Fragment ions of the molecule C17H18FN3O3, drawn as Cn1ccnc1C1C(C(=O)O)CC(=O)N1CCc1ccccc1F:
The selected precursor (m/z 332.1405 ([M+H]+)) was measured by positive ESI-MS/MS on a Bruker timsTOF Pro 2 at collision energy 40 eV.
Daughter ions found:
strong (>30%): 83.0604 [C4H7N2+] 121.0765 [C7H9N2+] 123.0607 [C8H8F+] 165.0664
medium (5-30%): 103.0549 119.0608 [C7H7N2+] 120.0688 149.0715 [C8H9N2O+] 178.1026 [C11H13FN+] 193.0615 [C9H9N2O3+]
weak (<5%): 147.0556 [C8H7N2O+] 175.0503 [C9H7N2O2+]
Collision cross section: 169.2
